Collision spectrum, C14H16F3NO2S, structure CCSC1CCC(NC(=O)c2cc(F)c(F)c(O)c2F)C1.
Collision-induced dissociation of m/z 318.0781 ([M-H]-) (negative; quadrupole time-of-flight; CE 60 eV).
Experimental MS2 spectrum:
```text
| 147.007 | 100 |,
| 127.000 | 72 |,
| 79.000 | 23 |,
| 145.998 | 19 |,
| 99.005 | 18 |,
| 216.029 | 12 |,
| 106.995 | 8 |,
| 196.021 | 6 |,
| 256.057 | 4 |,
| 97.997 | 3 |,
| 125.992 | 3 |,
| 118.002 | 3 |,
| 190.011 | 2 |
```
Ion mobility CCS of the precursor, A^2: 175.9
